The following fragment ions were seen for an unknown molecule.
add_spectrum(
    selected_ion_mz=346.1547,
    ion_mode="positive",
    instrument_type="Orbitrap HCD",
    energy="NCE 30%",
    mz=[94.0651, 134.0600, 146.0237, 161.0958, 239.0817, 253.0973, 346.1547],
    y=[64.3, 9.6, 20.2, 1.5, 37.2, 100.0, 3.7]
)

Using [M+H]+, the arithmetic 346.1547 - 1.0073 gives 345.1474 Da for M.
For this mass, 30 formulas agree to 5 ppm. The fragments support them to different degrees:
C11H17F2N9O2 +0.3 ppm, 100%
C21H19N3O2 -0.9 ppm, 100%
C12H21FN7O2P -1.2 ppm, 100%
C13H21ClFN7O -1.7 ppm, 100%
C18H20FN3O3 -4.2 ppm, 100%
Result: C21H19N3O2 (-0.9 ppm, RDBE 14). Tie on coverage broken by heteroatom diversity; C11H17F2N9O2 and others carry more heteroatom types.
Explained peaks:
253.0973 C15H13N2O2+, loss of C6H7N
239.0817 C14H11N2O2+, loss of C7H9N
146.0237 C8H4NO2+, loss of C13H16N2
134.0600 C8H8NO+, loss of C13H12N2O
94.0651 C6H8N+, loss of C15H12N2O2
Parts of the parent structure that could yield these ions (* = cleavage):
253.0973 *C(=O)Nc1cccc(C(=O)N(C)c2ccccc2)c1
239.0817 *C(=O)c1cccc(NC(=O)Nc2ccccc2)c1
146.0237 *C(=O)Nc1cccc(C(*)=O)c1
134.0600 *C(=O)N(C)c1ccccc1
What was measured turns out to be CN(C(=O)c1cccc(NC(=O)Nc2ccccc2)c1)c1ccccc1, i.e. C21H19N3O2.
